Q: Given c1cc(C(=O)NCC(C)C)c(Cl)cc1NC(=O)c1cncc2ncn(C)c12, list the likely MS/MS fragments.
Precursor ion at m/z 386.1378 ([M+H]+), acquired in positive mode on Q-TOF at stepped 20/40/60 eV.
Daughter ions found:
386.138 / 999, 313.049 / 947, 160.051 / 885, 132.056 / 456, 312.064 / 39, 134.072 / 39, 105.046 / 36
